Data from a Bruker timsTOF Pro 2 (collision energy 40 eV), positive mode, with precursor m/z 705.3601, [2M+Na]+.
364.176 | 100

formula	C18H23N5O2
